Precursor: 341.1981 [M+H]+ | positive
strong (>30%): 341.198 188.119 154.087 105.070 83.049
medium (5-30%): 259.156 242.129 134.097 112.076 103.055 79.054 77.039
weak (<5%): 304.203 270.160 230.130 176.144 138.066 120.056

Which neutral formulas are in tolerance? C14H27F3N4S (-0.1 ppm), C19H24N4O2 (+2.6 ppm), C18H28O6 (+6.6 ppm), C12H21FN10O (+7.2 ppm), C13H29ClN4O4 (+9.1 ppm); 37 CHNOPSFCl formulas within 10 ppm. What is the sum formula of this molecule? C19H24N4O2. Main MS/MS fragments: 259.156 C14H19N4O+; 188.119 C11H14N3+; 154.087 C8H12NO2+; 105.070 C8H9+; 83.049 C5H7O+. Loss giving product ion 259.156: C5H6O. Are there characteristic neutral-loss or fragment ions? 77.039 = phenyl. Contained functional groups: amide; benzene ring; pyrazole. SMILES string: CC1CC1C(=O)NCCC(=O)Nc1ccnn1CCc1ccccc1. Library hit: 3-[(2-methylcyclopropyl)formamido]-N-[1-(2-phenylethyl)-1H-pyrazol-5-yl]propanamide. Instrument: Bruker timsTOF Pro 2. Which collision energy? stepped 20/40/60 eV. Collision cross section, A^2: 183.9.
